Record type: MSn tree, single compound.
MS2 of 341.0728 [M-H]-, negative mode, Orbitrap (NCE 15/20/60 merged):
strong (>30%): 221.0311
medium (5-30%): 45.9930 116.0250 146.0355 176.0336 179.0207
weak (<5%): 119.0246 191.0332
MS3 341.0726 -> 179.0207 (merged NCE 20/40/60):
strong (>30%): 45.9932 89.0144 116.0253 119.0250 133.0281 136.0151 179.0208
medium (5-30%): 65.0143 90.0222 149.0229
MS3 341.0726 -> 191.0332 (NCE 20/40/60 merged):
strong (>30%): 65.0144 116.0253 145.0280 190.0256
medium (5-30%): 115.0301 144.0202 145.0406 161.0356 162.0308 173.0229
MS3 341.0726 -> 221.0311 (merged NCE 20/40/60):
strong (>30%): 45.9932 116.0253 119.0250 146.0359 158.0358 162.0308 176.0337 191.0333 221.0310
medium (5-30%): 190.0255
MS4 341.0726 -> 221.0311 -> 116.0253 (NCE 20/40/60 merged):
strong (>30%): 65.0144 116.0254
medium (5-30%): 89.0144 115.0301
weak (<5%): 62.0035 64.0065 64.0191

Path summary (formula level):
C12H13N4O8- -(C6H10O5)-> C6H3N4O3-
C12H13N4O8- -(C4H8NO5)-> C8H5N3O3-
C12H13N4O8- -(C4H8O4)-> C8H5N4O4- -(C2H3NO4)-> C6H2N3-
1. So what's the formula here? C12H14N4O8
2. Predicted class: Benzoxadiazoles
3. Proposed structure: O=CC(Nc1ccc([N+](=O)[O-])c2nonc12)C(O)C(O)C(O)CO
4. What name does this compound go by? 2-NBDG
